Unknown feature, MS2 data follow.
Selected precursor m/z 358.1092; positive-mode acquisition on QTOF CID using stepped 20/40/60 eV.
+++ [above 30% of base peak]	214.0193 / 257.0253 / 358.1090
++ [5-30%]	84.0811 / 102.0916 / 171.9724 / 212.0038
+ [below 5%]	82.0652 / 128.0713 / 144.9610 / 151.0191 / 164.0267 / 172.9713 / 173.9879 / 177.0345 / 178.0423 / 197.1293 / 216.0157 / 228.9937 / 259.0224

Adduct [M+H]+ -> M = 358.1092 - 1.0073 = 357.1019 Da
Within 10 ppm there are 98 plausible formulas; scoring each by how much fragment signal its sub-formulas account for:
C10H19N3O11 -0.1 ppm, 93%
C11H18ClF2N5O4 +1.1 ppm, 95%
C10H18F2N5O5P +1.6 ppm, 95%
C16H21Cl2N3O2 +2.4 ppm, 97%
C15H21ClN3O3P +2.8 ppm, 97%
Parsimony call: C16H21Cl2N3O2 (+2.4 ppm, RDBE 7) beats C15H21ClN3O3P, which covers the fragments equally but needs more heteroatom kinds.
Assigned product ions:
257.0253 C11H11Cl2N2O+, loss of C5H11NO
214.0193 C10H10Cl2N+, loss of C6H12N2O2
212.0038 C10H8Cl2N+, loss of C6H14N2O2
171.9724 C7H4Cl2N+, loss of C9H18N2O2
128.0713 C6H10NO2+, loss of C10H12Cl2N2
102.0916 C5H12NO+, loss of C11H10Cl2N2O
84.0811 C5H10N+, loss of C11H12Cl2N2O2
Fragment-to-structure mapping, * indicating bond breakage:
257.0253 *C(=O)NC1CCN(c2ccc(Cl)cc2Cl)C1
214.0193 *C1CCN(c2ccc(Cl)cc2Cl)C1
212.0038 *C1CCN(c2ccc(Cl)cc2Cl)C1
128.0713 *C(=O)N1CCC(C)(O)C1
Best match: C1C(NC(=O)N2CCC(C)(O)C2)CCN1c1ccc(Cl)cc1Cl [C16H21Cl2N3O2]
